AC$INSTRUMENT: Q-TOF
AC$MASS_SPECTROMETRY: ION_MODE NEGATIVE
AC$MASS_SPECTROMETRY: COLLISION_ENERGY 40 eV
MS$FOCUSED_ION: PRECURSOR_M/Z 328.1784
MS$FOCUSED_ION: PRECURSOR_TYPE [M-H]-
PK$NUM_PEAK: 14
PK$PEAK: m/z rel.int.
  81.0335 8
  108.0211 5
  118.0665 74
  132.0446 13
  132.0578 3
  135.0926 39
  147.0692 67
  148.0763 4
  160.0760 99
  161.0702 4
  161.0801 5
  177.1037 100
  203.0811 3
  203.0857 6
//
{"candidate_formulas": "C17H23N5O2 (+1.5 ppm), C12H24ClN9 (+4.1 ppm), C9H28ClN9S (-6.1 ppm), C15H22F3N5 (+8.9 ppm); 26 CHNOPSFCl formulas within 10 ppm", "formula": "C17H23N5O2", "fragments": "177.1037 C10H13N2O-, 161.0702 C9H9N2O-, 160.0760 C10H10NO-, 147.0692 C7H7N4-, 135.0926 C8H11N2-, 132.0446 C8H6NO-, 118.0665 C8H8N-, 108.0211 C4H2N3O-", "groups": "amide; urea; benzene ring; pyrazole", "smiles": "CC(=O)Nc1ccc(CCNC(=O)Nc2cnn(C(C)C)c2)cc1"}
